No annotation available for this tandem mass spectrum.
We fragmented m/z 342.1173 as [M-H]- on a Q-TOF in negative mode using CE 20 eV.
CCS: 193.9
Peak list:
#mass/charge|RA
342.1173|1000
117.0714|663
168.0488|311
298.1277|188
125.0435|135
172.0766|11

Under [M-H]-, neutral M equals 342.1173 + 1.0073 = 343.1246 Da.
Mass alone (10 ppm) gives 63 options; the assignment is C19H21NO3S, error +1.1 ppm, RDBE 10.
Proposed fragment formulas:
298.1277 C18H20NOS-, loss of carbon dioxide (CO2)
168.0488 C8H10NOS-, loss of C11H10O2
125.0435 C7H9S-, loss of C12H11NO3
117.0714 C9H9-, loss of C10H11NO3S
Answer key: rac-(3R,4R)-1-(5-ethyl-4-methylthiophene-2-carbonyl)-4-phenylpyrrolidine-3-carboxylic acid (C19H21NO3S); SMILES CCc1sc(C(=O)N2CC(C(=O)O)C(c3ccccc3)C2)cc1C
